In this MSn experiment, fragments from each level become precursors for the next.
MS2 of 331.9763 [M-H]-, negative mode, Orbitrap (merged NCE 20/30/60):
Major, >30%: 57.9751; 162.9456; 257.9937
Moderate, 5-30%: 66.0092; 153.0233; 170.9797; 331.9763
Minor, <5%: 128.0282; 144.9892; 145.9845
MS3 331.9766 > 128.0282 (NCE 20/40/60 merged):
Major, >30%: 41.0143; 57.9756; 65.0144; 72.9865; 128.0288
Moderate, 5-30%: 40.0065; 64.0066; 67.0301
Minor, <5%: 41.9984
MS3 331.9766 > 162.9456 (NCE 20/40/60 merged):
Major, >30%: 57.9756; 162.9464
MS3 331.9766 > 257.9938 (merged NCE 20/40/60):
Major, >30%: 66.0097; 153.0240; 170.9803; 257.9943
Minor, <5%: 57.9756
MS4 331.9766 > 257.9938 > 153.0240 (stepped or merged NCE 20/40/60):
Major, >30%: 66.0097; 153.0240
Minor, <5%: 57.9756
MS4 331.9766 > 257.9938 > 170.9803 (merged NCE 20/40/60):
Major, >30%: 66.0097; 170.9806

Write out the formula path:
C9H10N5OS4- -(C5H4N2OS3)-> C4H6N3S-
C9H10N5OS4- -(C6H7N3OS)-> C3H3N2S3-
C9H10N5OS4- -(C2H2OS)-> C7H8N5S3-
{"formula": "C9H11N5OS4", "smiles": "n1sc(SCC(=O)Nc2nnc(CC)s2)nc1SC"}
